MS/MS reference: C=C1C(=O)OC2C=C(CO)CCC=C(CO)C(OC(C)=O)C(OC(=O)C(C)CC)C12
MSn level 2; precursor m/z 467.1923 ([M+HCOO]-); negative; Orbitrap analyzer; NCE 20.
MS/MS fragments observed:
259.0963 [0.46]  243.0646 [0.04]  231.1013 [0.03]  229.0861 [1.00]  227.0705 [0.21]  215.0702 [0.04]  213.0551 [0.03]  211.0757 [0.02]  199.0752 [0.02]  190.0638 [0.03]  185.0972 [0.05]  101.0606 [1.00]  89.0241 [0.07]  59.0135 [0.12]  44.9978 [0.59]
